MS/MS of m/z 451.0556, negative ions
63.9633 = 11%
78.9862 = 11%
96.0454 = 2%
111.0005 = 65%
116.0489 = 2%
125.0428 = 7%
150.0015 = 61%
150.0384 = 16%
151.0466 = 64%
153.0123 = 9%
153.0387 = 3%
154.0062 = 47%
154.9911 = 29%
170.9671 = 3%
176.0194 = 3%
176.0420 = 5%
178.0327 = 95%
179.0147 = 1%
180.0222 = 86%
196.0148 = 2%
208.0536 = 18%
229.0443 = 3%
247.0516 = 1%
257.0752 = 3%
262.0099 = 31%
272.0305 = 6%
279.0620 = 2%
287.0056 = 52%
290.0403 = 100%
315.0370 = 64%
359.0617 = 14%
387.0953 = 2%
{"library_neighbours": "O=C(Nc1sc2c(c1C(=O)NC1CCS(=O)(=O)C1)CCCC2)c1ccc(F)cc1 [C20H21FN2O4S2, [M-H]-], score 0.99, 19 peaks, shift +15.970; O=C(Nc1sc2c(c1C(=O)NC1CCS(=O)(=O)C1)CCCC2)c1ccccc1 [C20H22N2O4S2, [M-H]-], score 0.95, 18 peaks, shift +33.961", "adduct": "[M-H]-", "candidate_formulas": "C20H21ClN2O4S2 (-0.6 ppm), C20H13ClN6O5 (-1.6 ppm), C18H26ClO5PS2 (-4.2 ppm), C10H20ClF3N2O12 (-6.2 ppm), C17H18F2O10S (+8.9 ppm); 414 CHNOPSFCl formulas within 10 ppm", "formula": "C20H21ClN2O4S2", "fragments": "290.0403 C15H13ClNOS-; 178.0327 C9H8NOS-; 111.0005 C6H4Cl-", "smiles": "O=C(Nc1sc2c(c1C(=O)NC1CCS(=O)(=O)C1)CCCC2)c1ccc(Cl)cc1", "instrument": "Bruker timsTOF Pro 2", "collision_energy": "60 eV", "ccs": "206.7"}
